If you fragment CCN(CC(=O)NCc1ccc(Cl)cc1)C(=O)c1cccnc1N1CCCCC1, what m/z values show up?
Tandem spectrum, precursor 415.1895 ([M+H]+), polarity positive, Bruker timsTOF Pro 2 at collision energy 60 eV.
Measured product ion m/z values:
**5-30%** 131.061 135.056 [C7H7N2O+] 147.056 [C8H7N2O+] 156.069 [C10H8N2+]
**>30%** 133.077 [C8H9N2+] 161.072 [C9H9N2O+] 171.092 [C11H11N2+] 189.103 [C11H13N2O+]
CCS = 194.5
